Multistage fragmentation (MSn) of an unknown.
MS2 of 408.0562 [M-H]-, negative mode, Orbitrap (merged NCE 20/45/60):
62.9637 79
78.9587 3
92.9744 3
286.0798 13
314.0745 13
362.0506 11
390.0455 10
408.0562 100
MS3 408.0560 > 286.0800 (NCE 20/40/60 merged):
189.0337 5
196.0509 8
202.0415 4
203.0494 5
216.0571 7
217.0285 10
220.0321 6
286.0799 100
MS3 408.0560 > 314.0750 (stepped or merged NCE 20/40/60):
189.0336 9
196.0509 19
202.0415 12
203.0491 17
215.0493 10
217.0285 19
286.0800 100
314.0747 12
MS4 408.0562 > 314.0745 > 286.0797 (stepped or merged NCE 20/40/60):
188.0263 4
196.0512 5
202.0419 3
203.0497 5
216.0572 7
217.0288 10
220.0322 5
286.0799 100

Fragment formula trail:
C14H14F3N3O6P- -(C2H3O4P)-> C12H11F3N3O2-
C14H14F3N3O6P- -(CH3O3P)-> C13H11F3N3O3- -(CO)-> C12H11F3N3O2-
Proposed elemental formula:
C14H15F3N3O6P
Class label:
Diazanaphthalenes / Benzodiazines
Can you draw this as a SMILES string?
O=c1[nH]c2cc(C(F)(F)F)c(N3CCOCC3)cc2n(CP(=O)(O)O)c1=O
Give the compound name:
Fanapanel
